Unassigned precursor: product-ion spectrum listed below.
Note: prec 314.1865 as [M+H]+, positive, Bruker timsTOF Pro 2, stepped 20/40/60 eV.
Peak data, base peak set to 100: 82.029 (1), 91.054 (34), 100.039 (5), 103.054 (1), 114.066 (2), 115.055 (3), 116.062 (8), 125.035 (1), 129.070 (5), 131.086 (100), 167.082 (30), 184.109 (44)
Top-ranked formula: C18H23N3O2. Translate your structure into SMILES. CC(C)c1nnc(CCC(=O)NC2CCCc3ccccc32)o1.
